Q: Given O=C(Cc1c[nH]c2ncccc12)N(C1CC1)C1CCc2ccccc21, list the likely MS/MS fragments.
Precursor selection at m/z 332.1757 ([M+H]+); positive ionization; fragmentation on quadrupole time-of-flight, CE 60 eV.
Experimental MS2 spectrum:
104.0498;7
115.0546;3
117.0700;3
131.0609;100
159.0558;7
